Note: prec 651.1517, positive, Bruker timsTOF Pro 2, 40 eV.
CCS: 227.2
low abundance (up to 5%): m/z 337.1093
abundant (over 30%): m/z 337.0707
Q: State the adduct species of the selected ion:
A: [2M+Na]+
Q: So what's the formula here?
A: C15H11FN4O3
